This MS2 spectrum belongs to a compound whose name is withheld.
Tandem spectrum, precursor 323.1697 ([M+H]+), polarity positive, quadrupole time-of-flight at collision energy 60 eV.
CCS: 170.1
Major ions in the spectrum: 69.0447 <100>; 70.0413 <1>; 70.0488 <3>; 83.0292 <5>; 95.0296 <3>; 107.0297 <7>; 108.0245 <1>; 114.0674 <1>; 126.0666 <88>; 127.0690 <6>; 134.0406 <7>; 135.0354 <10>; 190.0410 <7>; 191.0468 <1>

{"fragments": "126.0666 C5H8N3O+", "formula": "C13H21F3N4O2", "smiles": "Cc1nn(CC(=O)N(CC(C)(C)C)CC(F)(F)F)c(=O)n1C"}
